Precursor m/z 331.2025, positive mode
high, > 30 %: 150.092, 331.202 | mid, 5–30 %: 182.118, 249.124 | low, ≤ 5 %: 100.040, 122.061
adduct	[M+H]+
formula	C19H26N2O3
fragments	249.124 C13H17N2O3+, 182.118 C10H16NO2+, 150.092 C9H12NO+
smiles	CCOc1ccc(N2CC(C(=O)NC3CCCCC3)CC2=O)cc1
instrument	Bruker timsTOF Pro 2
collision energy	20 eV
ccs	191.4
